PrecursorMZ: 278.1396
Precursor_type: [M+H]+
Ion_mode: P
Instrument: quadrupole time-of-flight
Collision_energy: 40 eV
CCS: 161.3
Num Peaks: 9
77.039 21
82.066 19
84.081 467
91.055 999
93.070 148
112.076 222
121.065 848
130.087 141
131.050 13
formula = C15H19NO4
smiles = COc1ccccc1CC(=O)N1CCC(C)(C(=O)O)C1
